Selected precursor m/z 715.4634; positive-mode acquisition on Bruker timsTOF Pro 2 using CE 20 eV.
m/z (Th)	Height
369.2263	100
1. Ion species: [2M+Na]+
2. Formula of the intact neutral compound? C19H30N4O2
